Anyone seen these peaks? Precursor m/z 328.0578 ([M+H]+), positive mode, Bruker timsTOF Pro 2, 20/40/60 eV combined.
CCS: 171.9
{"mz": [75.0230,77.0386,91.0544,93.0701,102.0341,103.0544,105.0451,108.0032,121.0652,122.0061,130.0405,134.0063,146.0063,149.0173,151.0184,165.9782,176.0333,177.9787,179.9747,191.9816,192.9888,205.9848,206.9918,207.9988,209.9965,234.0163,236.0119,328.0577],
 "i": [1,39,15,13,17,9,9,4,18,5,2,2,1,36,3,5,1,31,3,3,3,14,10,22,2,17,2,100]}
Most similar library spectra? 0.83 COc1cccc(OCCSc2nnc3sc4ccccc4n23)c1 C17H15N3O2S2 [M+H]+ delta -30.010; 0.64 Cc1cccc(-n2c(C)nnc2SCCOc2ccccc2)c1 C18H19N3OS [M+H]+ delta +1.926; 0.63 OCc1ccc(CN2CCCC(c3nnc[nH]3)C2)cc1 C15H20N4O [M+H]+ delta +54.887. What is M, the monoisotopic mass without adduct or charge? 327.0500. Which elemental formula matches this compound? C16H13N3OS2. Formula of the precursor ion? C16H14N3OS2+. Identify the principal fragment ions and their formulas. 207.9988 C8H6N3S2+, 121.0652 C8H9O+, 77.0386 C6H5+. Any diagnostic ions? 77.0386 = phenyl. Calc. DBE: 12. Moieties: thioether, benzene ring, thiazole. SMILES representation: c1ccc(OCCSc2nnc3sc4ccccc4n23)cc1. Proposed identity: 3-[(2-phenoxyethyl)sulfanyl]-7-thia-2,4,5-triazatricyclo[6.4.0.0,2,6]dodeca-1(12),3,5,8,10-pentaene.
